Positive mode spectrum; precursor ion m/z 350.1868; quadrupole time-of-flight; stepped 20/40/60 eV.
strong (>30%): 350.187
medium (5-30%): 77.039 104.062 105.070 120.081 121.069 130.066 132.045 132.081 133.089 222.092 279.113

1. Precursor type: [M+H]+
2. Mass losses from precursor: C4H9N (pyrrolidine) to 279.113
3. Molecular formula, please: C21H23N3O2
4. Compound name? 2-(2-cyanophenoxy)-N-({3-[(pyrrolidin-1-yl)methyl]phenyl}methyl)acetamide
5. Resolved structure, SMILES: C(c1cccc(CNC(=O)COc2ccccc2C#N)c1)N1CCCC1
